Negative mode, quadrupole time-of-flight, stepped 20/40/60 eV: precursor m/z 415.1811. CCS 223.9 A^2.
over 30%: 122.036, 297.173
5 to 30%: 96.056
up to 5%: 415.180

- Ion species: [M-H]-
- Candidate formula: C21H28N4O3S
- In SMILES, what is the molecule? Cc1cc(C)cc(C2CCN(C(=O)Nc3cc(C)nn3C3CCS(=O)(=O)C3)C2)c1
